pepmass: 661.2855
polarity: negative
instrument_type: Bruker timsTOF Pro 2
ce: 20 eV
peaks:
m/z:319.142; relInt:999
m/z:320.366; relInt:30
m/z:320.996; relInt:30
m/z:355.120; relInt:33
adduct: [2M-H]-
formula: C16H21N5OS
